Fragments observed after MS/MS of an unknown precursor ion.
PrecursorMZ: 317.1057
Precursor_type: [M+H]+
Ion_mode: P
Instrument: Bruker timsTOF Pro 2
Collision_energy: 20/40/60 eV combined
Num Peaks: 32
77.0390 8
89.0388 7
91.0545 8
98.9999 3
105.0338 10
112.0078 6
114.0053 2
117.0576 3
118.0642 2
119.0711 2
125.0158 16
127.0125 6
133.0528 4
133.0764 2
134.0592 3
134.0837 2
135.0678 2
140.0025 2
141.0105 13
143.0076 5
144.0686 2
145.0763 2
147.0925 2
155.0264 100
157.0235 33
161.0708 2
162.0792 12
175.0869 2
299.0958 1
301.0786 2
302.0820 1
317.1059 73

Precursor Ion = C17H18ClN2O2+
Fragments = 162.0792 C9H10N2O+; 155.0264 C8H8ClO+; 141.0105 C7H6ClO+; 125.0158 C7H6Cl+; 105.0338 C7H5O+
Diagnostic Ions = 125.0158 = chlorobenzyl, 105.0338 = benzoyl, 91.0545 = benzyl/tropylium, 77.0390 = phenyl
Formula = C17H17ClN2O2
Smiles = COc1cc(CNc2ccc3c(c2)CCNC3=O)ccc1Cl
Name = 6-{[(4-chloro-3-methoxyphenyl)methyl]amino}-1,2,3,4-tetrahydroisoquinolin-1-one
